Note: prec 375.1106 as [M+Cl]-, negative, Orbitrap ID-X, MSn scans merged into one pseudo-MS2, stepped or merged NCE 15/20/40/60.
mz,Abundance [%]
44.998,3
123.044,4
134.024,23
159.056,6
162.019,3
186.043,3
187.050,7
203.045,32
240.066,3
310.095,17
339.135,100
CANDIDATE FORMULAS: C14H20F4N2O3 (+0.6 ppm), C19H20N2O4 (-3.3 ppm), C19H26ClFS (-4.6 ppm); 30 CHNOPSFCl formulas within 5 ppm
FORMULA: C19H20N2O4
FRAGMENTS: 339.135 C19H19N2O4-, 310.095 C17H14N2O4-, 203.045 C10H7N2O3-, 186.043 C10H6N2O2-, 159.056 C9H7N2O-, 123.044 C7H7O2-
NEUTRAL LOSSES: ClH (hydrogen chloride) to 339.135
GROUPS: phenol; methoxy; benzene ring; pyrazole
SMILES: CCOc1ccc(-c2n[nH]c(C)c2Oc2cccc(OC)c2)c(O)c1
